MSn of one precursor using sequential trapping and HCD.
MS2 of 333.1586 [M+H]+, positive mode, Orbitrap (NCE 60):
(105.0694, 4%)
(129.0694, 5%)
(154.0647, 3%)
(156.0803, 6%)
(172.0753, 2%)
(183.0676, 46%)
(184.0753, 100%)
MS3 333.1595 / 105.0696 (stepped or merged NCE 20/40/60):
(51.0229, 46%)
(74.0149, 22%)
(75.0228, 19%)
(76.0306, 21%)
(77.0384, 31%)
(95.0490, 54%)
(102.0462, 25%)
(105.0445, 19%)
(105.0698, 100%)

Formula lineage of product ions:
C21H21N2O2+, minus C13H12N2O2 gives C8H9+
FORMULA: C21H20N2O2
NAME: 2-(3-methylphenyl)-N-{[3-(pyridin-2-yloxy)phenyl]methyl}acetamide
SMILES: Cc1cccc(CC(=O)NCc2cccc(Oc3ccccn3)c2)c1
